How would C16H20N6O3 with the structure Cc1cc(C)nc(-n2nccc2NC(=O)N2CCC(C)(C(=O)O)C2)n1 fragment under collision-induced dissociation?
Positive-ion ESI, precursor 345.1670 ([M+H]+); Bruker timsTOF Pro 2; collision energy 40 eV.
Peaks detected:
Major (> 30 %): [216.0884 [C10H10N5O+]]
Moderate (5–30 %): [84.0813 [C5H10N+] 107.0608 [C6H7N2+] 160.0873]
Minor (≤ 5 %): [128.0709 [C6H10NO2+] 173.0826 [C9H9N4+] 190.1094 [C9H12N5+]]
Collision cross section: 180.8
